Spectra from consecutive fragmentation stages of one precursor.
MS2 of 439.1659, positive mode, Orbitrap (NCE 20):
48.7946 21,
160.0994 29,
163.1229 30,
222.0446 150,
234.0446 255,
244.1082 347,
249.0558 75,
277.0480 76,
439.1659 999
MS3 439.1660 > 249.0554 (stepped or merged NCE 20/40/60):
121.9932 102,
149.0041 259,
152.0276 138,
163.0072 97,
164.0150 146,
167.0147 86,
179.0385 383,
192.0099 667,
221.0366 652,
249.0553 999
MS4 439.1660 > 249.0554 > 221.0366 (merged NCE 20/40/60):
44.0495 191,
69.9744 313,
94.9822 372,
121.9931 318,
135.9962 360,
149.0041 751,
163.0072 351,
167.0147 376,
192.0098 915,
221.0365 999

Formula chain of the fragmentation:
C20H23N8O2S+ -(C11H14N2O)-> C9H9N6OS+ -(CH2N)-> C8H7N5OS+
Which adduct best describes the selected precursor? [M+H]+
Write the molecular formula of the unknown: C20H22N8O2S
Proposed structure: CN(C)c1nc2ncn3c(=O)n(CC(=O)N4CCN(c5ccccc5)CC4)nc3c2s1
